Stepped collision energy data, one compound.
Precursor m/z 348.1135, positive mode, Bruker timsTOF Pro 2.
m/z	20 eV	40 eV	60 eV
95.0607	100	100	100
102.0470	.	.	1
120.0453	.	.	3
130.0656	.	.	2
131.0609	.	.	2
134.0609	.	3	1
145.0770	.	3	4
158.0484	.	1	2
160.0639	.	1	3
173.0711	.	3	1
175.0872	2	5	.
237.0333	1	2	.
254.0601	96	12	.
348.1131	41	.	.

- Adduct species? [M+H]+
- Which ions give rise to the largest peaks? 254.0601 C10H12N3O3S+, 95.0607 C5H7N2+
- From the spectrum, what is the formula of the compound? C15H17N5O3S
- Give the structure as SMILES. COc1ccccc1-n1cc(S(=O)(=O)NC(C)c2ncc[nH]2)cn1
- What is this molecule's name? N-[1-(1H-imidazol-2-yl)ethyl]-1-(2-methoxyphenyl)-1H-pyrazole-4-sulfonamide
